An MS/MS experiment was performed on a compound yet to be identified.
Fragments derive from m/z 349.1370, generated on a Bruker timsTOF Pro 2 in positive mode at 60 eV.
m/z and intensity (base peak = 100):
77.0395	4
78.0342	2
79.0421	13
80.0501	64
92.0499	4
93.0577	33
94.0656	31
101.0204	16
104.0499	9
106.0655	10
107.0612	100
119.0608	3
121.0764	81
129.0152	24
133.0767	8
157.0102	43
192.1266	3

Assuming [M+H]+, subtracting the adduct gives 349.1370 - 1.0073 = 348.1297 Da for the neutral.
Q: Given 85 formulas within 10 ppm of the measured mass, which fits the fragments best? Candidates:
C15H19F3N2O4 +0.1 ppm, 100%
C13H16N8O4 +0.8 ppm, 100%
C13H24N4O3S2 +2.1 ppm, 100%
C18H18F2N2O3 +3.4 ppm, 100%
C12H20N4O8 +4.6 ppm, 100%
Coverage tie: C18H18F2N2O3 and C13H16N8O4. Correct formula C18H18F2N2O3, mass error +3.4 ppm, RDBE 10.
With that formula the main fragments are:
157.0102 C7H3F2O2+, loss of C11H16N2O
129.0152 C6H3F2O+, loss of C12H16N2O2
121.0764 C7H9N2+, loss of C11H10F2O3
94.0656 C6H8N+, loss of C12H11F2NO3
93.0577 C6H7N+, loss of C12H12F2NO3
Fragment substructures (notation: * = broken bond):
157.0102 *C(=O)c1cc(F)c(O)c(F)c1
129.0152 *c1cc(F)c(O)c(F)c1
121.0764 *CN(*)Cc1ccncc1
94.0656 *Cc1ccncc1
Result: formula C18H18F2N2O3, SMILES c1cnccc1CN(CC1CCCO1)C(=O)c1cc(F)c(O)c(F)c1
Stereochemistry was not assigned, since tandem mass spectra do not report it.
